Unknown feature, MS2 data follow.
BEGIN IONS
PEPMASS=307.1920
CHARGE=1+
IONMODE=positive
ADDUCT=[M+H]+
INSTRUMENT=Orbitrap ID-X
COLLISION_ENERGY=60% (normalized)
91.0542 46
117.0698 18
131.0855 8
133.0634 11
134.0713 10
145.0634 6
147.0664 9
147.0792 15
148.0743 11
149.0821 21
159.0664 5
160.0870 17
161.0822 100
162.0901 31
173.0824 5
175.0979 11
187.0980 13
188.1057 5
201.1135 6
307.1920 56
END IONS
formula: C19H22N4
smiles: Cn1c(N2CCC(Cc3ccccc3)CC2)nc2cccnc21
